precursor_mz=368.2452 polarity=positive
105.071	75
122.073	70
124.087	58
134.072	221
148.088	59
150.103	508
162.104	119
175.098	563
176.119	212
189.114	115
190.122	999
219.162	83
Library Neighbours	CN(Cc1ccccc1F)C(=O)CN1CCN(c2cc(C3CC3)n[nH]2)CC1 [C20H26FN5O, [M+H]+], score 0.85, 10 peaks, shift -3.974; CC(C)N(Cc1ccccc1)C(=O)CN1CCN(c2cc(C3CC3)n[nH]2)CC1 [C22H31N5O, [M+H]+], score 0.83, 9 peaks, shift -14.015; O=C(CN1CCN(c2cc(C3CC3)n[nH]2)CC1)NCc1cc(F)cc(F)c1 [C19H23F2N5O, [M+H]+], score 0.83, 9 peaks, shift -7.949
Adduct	[M+H]+
Formula	C21H29N5O
Fragments	190.122 C12H16NO+, 175.098 C9H11N4+, 150.103 C8H12N3+
Rdbe	10
Groups	amide; tertiary amine; benzene ring; piperazine; pyrazole
Smiles	Cc1ccccc1CNC(=O)C(C)N1CCN(c2cc(C3CC3)n[nH]2)CC1
Name	2-[4-(3-cyclopropyl-1H-pyrazol-5-yl)piperazin-1-yl]-N-[(2-methylphenyl)methyl]propanamide
Instrument	Bruker timsTOF Pro 2
Collision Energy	60 eV
Ccs	202.2
